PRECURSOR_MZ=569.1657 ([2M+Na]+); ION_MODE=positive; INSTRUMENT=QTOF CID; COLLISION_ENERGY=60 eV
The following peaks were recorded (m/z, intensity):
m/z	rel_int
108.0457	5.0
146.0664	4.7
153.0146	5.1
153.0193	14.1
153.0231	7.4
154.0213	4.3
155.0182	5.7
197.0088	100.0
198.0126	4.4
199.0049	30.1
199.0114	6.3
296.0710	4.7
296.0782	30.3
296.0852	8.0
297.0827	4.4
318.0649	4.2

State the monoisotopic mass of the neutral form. 273.0880. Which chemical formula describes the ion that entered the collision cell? C22H32Cl2N6NaO6+. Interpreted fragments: 199.0114 C8H4N2NaO3+, 153.0193 C5H7ClN2Na+, 108.0457 C6H6NO+. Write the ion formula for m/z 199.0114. C8H4N2NaO3+. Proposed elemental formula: C11H16ClN3O3. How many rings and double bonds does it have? 5. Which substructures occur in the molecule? carboxylic acid; amide; pyrazole; aryl chloride. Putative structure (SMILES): Cc1c(Cl)c(C(=O)NC(C(=O)O)C(C)C)nn1C.
